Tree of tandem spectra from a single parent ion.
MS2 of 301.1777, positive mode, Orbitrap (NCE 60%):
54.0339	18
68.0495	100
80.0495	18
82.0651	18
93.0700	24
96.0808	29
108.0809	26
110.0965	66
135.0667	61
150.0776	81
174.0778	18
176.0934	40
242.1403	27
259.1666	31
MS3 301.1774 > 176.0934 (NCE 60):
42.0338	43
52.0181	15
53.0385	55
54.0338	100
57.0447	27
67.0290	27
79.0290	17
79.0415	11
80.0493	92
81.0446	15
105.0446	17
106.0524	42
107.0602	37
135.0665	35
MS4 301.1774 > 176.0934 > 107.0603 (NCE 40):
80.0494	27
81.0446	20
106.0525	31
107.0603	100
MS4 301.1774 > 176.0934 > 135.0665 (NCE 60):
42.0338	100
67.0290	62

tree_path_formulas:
C15H21N6O+ -(C7H11NO)-> C8H10N5+ -(C2H3N3)-> C6H7N2+
C15H21N6O+ -(C7H11NO)-> C8H10N5+ -(C2H3N)-> C6H7N4+
Fragmented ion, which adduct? [M+H]+
Predicted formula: C15H20N6O
Write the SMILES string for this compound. CC(=O)N1CC2CC(C)N(c3ccc4nnc(C)n4n3)C2C1
